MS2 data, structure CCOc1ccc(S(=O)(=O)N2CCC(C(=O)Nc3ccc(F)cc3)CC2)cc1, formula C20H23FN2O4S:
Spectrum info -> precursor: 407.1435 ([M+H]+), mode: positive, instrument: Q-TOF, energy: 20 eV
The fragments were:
strong (>30%): 268.1010 296.0959
medium (5-30%): 185.0274 214.0545 407.1455
weak (<5%): 162.0723 205.1146
Ion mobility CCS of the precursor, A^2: 196.6
